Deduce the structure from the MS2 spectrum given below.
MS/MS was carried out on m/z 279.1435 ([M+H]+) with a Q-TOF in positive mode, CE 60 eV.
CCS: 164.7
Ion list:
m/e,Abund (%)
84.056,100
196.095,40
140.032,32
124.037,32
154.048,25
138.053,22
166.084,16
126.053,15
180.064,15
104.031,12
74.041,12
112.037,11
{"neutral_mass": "278.1354", "fragments": "196.095 C8H13F3NO+, 154.048 C5H7F3NO+, 140.032 C4H5F3NO+, 124.037 C4H5F3N+, 84.056 C3H6N3+", "formula": "C11H17F3N4O", "groups": "tertiary amine, morpholine, trifluoromethyl", "smiles": "c1(CN2CC(C(F)(F)F)OC(C)(C)C2)cnnn1C"}
